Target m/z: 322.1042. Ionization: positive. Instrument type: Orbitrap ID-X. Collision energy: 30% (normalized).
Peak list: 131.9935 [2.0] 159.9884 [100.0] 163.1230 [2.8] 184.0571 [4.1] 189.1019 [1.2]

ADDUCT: [M+H]+
FORMULA: C15H19N3OS2
FRAGMENTS: 159.9884 C5H6NOS2+
SMILES: O=C(CSC1=NCCS1)N1CCN(c2ccccc2)CC1
